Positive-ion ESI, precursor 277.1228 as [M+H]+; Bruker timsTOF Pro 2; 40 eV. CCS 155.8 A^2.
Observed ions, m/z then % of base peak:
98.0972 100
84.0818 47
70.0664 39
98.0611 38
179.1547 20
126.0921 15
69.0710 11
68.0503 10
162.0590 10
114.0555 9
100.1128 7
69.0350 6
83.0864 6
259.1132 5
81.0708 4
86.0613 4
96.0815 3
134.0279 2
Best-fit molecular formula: C11H20N2O4S
Putative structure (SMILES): CC1CCCN(S(=O)(=O)N2CCC(C(=O)O)C2)C1
